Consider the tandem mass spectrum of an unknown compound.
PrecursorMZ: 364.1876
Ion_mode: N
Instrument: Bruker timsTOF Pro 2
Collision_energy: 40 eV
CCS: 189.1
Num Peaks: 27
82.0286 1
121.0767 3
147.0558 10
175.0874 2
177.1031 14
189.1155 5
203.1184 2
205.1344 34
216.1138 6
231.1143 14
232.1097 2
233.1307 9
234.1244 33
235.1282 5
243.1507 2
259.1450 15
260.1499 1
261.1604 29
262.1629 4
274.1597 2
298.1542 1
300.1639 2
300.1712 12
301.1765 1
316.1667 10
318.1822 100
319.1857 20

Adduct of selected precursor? [M+HCOO]-
How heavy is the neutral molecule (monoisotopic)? 319.1896
Determine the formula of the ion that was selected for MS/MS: C18H26N3O5-
Suggest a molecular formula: C17H25N3O3
Any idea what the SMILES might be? OC1CNC(C(=O)NCc2cccc(NC(=O)C(C)CC)c2)C1
Any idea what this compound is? (2R,4S)-4-hydroxy-N-{[3-(2-methylbutanamido)phenyl]methyl}pyrrolidine-2-carboxamide
